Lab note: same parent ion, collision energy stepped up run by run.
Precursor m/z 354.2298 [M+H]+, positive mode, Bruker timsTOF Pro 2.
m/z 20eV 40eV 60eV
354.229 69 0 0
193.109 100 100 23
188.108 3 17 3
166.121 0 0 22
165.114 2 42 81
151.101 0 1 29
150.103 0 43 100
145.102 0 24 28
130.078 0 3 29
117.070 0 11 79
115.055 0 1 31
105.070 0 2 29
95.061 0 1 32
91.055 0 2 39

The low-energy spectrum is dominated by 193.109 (C9H13N4O+), the high-energy spectrum by 150.103 (C8H12N3+).
Product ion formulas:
193.109 C9H13N4O+, 188.108 C12H14NO+, 165.114 C8H13N4+, 150.103 C8H12N3+, 145.102 C11H13+, 130.078 C10H10+, 117.070 C9H9+, 115.055 C9H7+
Elemental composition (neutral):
C20H27N5O
Write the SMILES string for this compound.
CCC1c2ccccc2CCN1C(=O)NCc1cc(C)nc(N(C)C)n1
Identified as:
N-{[2-(dimethylamino)-6-methylpyrimidin-4-yl]methyl}-1-ethyl-1,2,3,4-tetrahydroisoquinoline-2-carboxamide
